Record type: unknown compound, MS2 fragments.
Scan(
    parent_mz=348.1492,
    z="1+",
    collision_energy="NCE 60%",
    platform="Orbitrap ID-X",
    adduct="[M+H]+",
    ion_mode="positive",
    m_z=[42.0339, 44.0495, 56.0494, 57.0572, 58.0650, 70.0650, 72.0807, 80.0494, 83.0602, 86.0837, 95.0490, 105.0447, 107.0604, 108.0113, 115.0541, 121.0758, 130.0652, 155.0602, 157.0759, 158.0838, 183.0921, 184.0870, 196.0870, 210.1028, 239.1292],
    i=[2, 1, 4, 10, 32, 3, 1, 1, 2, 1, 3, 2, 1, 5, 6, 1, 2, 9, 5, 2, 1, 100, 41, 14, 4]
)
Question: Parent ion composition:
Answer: C16H22N5O2S+
Question: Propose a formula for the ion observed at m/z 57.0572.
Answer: C3H7N+
Question: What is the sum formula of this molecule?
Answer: C16H21N5O2S
Question: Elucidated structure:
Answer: CN(C)S(=O)(=O)N(C)C1CN(c2ccc(-c3ccccc3)nn2)C1
